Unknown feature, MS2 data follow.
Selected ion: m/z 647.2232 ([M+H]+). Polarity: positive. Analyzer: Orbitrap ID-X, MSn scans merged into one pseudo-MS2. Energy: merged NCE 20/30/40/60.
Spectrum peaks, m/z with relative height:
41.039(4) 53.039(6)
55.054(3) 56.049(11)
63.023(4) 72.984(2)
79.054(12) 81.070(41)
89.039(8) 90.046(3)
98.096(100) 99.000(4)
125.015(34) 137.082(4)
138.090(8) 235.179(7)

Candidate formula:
C30H39ClN6O4S2
Molecule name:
Deltasonamide 2
SMILES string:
CNc1nccc(CN(C2CCC(N)CC2)S(=O)(=O)c2ccc(S(=O)(=O)N(Cc3ccc(Cl)cc3)C3CCCC3)cc2)n1
